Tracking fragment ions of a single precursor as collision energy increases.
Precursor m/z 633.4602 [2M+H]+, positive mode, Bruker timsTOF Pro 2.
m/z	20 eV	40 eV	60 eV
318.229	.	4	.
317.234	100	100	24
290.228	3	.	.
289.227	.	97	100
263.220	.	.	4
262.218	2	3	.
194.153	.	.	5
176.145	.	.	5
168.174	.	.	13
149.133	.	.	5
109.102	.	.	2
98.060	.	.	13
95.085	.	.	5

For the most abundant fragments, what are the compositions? 317.234 C18H29N4O+; 168.174 C11H22N+; 98.060 C5H8NO+. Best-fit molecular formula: C18H28N4O. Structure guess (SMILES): C1CC(C(=O)N2CCCC2CCC2CCCC2)Cc2nn[nH]c21.
